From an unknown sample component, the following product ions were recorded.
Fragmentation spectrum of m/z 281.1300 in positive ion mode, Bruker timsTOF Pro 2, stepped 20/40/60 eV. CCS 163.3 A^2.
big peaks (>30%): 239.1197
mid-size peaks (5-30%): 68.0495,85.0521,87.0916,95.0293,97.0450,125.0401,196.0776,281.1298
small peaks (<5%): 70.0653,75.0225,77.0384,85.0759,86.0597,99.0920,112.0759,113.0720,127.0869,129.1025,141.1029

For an [M+H]+ ion, the uncharged species has mass 281.1300 - 1.0073 = 280.1227 Da.
Formula: C14H17FN2O3, +1.4 ppm, RDBE 7 (one of 24 candidates at 10 ppm).
Explaining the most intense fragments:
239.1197 C12H16FN2O2+, loss of ketene (C2H2O)
196.0776 C10H11FNO2+, loss of C4H7NO
125.0401 C7H6FO+, loss of C7H12N2O2
97.0450 C6H6F+, loss of C8H12N2O3
68.0495 C4H6N+, loss of C10H12FNO3
The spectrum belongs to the C14H17FN2O3 compound c1(OCC(=O)N2CCN(C(C)=O)CC2)ccccc1F.
